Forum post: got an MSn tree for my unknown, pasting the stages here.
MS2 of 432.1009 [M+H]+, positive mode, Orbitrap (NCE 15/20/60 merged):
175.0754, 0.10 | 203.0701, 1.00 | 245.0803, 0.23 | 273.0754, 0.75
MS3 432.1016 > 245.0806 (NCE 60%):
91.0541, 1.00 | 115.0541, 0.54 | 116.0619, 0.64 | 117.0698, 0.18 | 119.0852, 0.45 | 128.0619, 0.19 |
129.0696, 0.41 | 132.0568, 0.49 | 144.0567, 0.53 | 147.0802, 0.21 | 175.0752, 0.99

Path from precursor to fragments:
C22H20ClFNO5+ -(C8H7ClFNO)-> C14H13O4+
- Identify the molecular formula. C22H19ClFNO5
- Can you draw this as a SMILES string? CC(=O)Oc1cc(C)cc2oc(=O)c(CC(=O)NCc3c(F)cccc3Cl)c(C)c12
- Proper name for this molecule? 3-{2-[(2-chloro-6-fluorobenzyl)amino]-2-oxoethyl}-4,7-dimethyl-2-oxo-2H-chromen-5-yl acetate
